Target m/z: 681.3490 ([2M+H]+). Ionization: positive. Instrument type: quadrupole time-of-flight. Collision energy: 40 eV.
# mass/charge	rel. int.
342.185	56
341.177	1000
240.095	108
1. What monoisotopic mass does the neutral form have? 340.1711
2. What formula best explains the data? C16H22F2N4O2
